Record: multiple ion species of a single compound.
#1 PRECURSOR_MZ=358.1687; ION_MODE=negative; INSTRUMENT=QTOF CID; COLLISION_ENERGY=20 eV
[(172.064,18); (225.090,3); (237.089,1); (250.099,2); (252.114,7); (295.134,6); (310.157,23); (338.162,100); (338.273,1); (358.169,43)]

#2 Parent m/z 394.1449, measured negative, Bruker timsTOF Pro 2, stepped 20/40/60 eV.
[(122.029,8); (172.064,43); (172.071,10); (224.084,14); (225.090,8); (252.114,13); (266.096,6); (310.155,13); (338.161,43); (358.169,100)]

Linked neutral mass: 359.1760 from 358.1687 as [M-H]-, 359.1755 from 394.1449 as [M+Cl]-
Q: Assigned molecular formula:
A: C18H22FN5O2
Q: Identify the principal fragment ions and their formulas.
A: from the [M-H]- precursor, 338.162 C18H20N5O2-
Q: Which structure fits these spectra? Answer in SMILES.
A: CC(C(=O)Nc1cc(-n2nnnc2C2CC2)ccc1F)C1CCOCC1
